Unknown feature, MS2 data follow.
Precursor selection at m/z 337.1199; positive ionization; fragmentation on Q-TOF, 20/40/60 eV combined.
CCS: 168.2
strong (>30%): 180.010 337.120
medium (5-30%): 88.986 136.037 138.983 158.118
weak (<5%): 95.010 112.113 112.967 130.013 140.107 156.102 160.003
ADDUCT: [M+H]+
FORMULA: C14H19F3N2O2S
SMILES: Cc1nc(C(F)(F)F)c(CN2C(C)CCC(C(=O)O)C2C)s1
